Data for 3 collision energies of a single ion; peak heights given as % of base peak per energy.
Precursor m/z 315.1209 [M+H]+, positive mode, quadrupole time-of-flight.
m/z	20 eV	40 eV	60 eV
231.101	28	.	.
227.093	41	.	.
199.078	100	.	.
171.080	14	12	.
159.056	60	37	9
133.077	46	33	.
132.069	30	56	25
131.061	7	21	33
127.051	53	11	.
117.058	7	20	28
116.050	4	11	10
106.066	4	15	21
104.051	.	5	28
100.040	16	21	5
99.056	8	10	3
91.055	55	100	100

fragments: 159.056 C9H7N2O+; 133.077 C8H9N2+; 132.069 C8H8N2+; 131.061 C8H7N2+; 99.056 C4H7N2O+; 91.055 C7H7+
formula: C14H14N6O3
smiles: n1nc(CC(=O)OC)nn1Cc1nc(Cc2ccccc2)no1
